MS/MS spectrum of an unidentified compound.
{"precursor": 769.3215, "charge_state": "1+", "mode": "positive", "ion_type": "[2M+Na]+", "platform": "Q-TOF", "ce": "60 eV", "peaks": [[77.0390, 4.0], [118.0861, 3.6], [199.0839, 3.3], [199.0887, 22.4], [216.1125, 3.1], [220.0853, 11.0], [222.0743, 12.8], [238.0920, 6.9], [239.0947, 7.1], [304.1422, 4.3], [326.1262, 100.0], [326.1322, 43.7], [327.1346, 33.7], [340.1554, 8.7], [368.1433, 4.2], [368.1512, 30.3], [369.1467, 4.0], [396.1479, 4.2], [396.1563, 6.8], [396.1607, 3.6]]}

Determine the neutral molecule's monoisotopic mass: 373.1651. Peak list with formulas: 326.1262 C19H17N3NaO+; 220.0853 C12H11N3Na+; 77.0390 C6H5+. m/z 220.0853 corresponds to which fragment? C12H11N3Na+. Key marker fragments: 77.0390 = phenyl. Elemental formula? C20H19N7O. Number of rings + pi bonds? 15. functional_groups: amide, benzene ring, pyrazole. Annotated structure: Cc1ccc(-n2nc(C(=O)NC(c3ccccc3)c3nnn[nH]3)cc2C)cc1.
